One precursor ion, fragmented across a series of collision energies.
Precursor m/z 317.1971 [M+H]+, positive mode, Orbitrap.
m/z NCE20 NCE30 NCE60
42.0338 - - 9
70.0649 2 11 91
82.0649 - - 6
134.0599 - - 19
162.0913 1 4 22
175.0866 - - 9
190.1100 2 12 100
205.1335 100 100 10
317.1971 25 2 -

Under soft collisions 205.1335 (C12H17N2O+) leads; under hard collisions 190.1100 (C11H14N2O+) leads.
Question: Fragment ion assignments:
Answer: 205.1335 C12H17N2O+; 190.1100 C11H14N2O+; 162.0913 C10H12NO+; 134.0599 C8H8NO+; 70.0649 C4H8N+
Question: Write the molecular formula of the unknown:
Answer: C17H24N4O2
Question: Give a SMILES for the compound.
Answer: COc1ccccc1N1CCN(Cc2nc(C(C)C)no2)CC1
